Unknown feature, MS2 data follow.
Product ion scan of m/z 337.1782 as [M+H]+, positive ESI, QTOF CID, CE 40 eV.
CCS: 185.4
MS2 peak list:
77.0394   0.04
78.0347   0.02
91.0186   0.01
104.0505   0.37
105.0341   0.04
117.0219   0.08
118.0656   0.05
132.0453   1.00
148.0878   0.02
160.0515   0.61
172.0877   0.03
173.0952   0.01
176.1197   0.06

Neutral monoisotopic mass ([M+H]+): 337.1782 - 1.0073 = 336.1709 Da
Taking C18H20N6O from the 38 candidates at 10 ppm (+3.2 ppm error, RDBE 12).
Interpretation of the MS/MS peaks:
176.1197 C10H14N3+, loss of C8H7N3O
172.0877 C10H10N3+, loss of C8H11N3O
160.0515 C8H6N3O+, loss of C10H15N3
118.0656 C8H8N+, loss of C10H13N5O
105.0341 C7H5O+, loss of C11H16N6; benzoyl
104.0505 C7H6N+, loss of C11H15N5O
77.0394 C6H5+, loss of C12H16N6O; phenyl
Pieces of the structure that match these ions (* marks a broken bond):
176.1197 *Nc1cccnc1N1CCCCC1
160.0515 *C(=O)c1ccc2c(c1)nnn2C
The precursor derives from 1-methyl-N-[2-(piperidin-1-yl)pyridin-3-yl]-1H-1,2,3-benzotriazole-5-carboxamide (C18H20N6O), SMILES Cn1nnc2cc(C(=O)Nc3cccnc3N3CCCCC3)ccc21.
